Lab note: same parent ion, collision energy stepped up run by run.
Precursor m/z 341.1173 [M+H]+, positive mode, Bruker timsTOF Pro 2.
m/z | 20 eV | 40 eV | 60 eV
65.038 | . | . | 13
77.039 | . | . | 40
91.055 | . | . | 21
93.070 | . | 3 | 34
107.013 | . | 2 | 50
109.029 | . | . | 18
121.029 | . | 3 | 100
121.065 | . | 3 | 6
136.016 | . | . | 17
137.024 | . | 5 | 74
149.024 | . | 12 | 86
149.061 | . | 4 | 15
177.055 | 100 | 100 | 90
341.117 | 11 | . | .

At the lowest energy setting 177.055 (C10H9O3+) is the base peak; at the highest, 121.029 (C7H5O2+) is.
- What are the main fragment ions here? 177.055 C10H9O3+, 149.061 C9H9O2+, 149.024 C8H5O3+, 137.024 C7H5O3+, 136.016 C7H4O3+, 121.029 C7H5O2+, 109.029 C6H5O2+, 107.013 C6H3O2+
- Chemical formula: C15H20N2O5S
- Canonical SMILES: C1CN(C(=O)c2ccc3c(c2)OCCCO3)CCN1S(C)(=O)=O
- What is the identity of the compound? 1-(3,4-dihydro-2H-1,5-benzodioxepine-7-carbonyl)-4-methanesulfonylpiperazine
